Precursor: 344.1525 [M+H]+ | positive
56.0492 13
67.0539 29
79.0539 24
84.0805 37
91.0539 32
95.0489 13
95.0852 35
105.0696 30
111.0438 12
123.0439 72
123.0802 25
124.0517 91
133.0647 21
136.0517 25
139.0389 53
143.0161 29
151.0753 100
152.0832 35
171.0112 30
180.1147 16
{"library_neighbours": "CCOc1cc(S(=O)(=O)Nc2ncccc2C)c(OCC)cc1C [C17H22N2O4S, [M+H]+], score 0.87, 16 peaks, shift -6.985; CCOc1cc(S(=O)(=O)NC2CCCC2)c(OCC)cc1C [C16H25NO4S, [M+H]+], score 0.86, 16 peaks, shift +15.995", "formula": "C16H25NO5S", "fragments": "180.1147 C11H16O2+; 152.0832 C9H12O2+; 151.0753 C9H11O2+; 133.0647 C9H9O+; 123.0802 C8H11O+; 105.0696 C8H9+; 84.0805 C5H10N+; 67.0539 C5H7+", "rdbe": "5", "smiles": "c1(OCC)cc(S(=O)(=O)NCC2CCCO2)c(OCC)cc1C", "name": "2,5-diethoxy-4-methyl-N-[(oxolan-2-yl)methyl]benzene-1-sulfonamide", "instrument": "Orbitrap ID-X", "collision_energy": "60% (normalized)"}
